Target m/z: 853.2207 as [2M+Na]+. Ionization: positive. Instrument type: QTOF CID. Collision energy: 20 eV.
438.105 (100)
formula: C18H17F4N3O4
precursor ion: C36H34F8N6NaO8+
